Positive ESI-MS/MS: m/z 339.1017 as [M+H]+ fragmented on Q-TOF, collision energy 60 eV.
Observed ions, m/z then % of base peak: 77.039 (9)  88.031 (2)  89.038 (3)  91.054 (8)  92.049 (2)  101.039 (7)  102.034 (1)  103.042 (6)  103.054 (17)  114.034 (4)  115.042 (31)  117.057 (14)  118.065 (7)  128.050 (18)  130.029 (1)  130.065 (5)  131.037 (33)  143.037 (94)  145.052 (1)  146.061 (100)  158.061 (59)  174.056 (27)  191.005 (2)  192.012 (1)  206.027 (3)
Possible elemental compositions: C15H18N2O5S (+2.3 ppm), C13H15FN6O2S (-5.0 ppm), C14H19N4O2PS (-6.5 ppm), C15H25Cl2O2P (-7.4 ppm), C11H20FN4O3PS (-9.9 ppm); 95 CHNOPSFCl formulas within 10 ppm
What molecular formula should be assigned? C15H18N2O5S
Any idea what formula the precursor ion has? C15H19N2O5S+
Fragment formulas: 158.061 C10H8NO+, 146.061 C9H8NO+, 128.050 C9H6N+, 117.057 C8H7N+, 115.042 C8H5N+
Any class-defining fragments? 77.039 = phenyl
Canonical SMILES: COc1ccc(S(=O)(=O)NC(C(=O)O)C(C)C)c2ncccc12
